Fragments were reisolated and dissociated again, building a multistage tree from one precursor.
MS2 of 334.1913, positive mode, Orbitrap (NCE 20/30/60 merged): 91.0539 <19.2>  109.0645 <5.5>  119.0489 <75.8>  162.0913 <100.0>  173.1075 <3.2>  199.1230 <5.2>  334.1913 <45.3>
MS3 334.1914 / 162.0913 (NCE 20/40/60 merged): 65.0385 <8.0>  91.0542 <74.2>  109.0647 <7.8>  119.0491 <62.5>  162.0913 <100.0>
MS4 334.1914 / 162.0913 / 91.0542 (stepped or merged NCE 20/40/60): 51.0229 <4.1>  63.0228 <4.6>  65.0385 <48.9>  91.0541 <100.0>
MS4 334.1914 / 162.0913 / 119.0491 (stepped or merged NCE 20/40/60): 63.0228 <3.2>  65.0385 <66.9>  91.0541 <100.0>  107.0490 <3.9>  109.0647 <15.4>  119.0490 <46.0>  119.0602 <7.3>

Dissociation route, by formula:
C21H24N3O+, minus C11H12N2 gives C10H12NO+, minus C3H5NO gives C7H7+
C21H24N3O+, minus C11H12N2 gives C10H12NO+, minus C2H5N gives C8H7O+
Question: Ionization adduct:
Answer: [M+H]+
Question: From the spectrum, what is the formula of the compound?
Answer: C21H23N3O
Question: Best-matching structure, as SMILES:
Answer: Cc1ccccc1C(=O)NCCn1nc(C)c(-c2ccccc2)c1C
